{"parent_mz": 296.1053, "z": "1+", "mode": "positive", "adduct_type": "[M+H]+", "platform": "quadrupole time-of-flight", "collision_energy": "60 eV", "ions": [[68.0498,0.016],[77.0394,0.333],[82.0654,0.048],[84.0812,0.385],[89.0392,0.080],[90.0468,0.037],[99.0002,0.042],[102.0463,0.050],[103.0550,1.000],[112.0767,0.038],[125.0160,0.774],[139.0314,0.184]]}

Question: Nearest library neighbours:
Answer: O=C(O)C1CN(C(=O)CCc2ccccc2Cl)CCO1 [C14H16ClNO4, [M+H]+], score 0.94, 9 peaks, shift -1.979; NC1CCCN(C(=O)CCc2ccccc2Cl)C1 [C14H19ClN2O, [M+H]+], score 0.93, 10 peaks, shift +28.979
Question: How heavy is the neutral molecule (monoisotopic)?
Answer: 295.0975
Question: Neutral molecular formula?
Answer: C15H18ClNO3
Question: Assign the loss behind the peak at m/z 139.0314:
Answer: C7H11NO3
Question: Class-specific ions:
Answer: 125.0160 = chlorobenzyl; 77.0394 = phenyl
Question: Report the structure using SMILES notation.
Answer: OC(=O)C1(C)CCN(C(=O)CCc2ccccc2Cl)C1
Question: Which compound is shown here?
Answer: 1-[3-(2-chlorophenyl)propanoyl]-3-methylpyrrolidine-3-carboxylic acid
